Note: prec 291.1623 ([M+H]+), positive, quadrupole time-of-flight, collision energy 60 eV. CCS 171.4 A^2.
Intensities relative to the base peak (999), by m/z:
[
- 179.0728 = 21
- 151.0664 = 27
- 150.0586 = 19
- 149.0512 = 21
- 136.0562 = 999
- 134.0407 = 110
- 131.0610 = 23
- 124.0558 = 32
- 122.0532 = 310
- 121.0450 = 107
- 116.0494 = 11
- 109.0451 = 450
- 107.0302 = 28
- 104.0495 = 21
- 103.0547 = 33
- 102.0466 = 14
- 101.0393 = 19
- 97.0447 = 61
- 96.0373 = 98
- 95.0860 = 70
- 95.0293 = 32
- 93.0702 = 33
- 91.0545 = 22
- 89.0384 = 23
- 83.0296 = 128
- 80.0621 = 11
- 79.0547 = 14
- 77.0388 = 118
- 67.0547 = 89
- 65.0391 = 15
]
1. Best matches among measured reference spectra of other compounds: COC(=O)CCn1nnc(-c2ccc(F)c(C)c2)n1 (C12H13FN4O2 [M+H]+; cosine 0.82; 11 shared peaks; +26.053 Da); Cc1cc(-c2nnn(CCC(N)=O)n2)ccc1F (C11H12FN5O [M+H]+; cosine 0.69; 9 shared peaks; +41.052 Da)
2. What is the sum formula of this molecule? C15H19FN4O
3. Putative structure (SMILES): Cc1cc(-c2nnn(CC3(O)CCCCC3)n2)ccc1F
